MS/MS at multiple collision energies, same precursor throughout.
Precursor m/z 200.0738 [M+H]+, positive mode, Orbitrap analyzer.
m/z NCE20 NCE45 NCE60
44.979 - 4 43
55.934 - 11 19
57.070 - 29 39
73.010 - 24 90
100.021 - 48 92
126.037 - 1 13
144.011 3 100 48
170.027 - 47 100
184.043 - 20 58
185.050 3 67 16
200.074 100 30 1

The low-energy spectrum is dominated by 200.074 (C9H14NO2S+), the high-energy spectrum by 170.027 (C7H8NO2S+).
- Can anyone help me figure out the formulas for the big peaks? 185.050 C8H11NO2S+; 184.043 C8H10NO2S+; 170.027 C7H8NO2S+; 144.011 C5H6NO2S+; 126.037 C6H8NS+; 100.021 C4H6NS+; 57.070 C4H9+
- What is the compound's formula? C9H13NO2S
- What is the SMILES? Cc1nc(C(C)(C)C)sc1C(=O)O
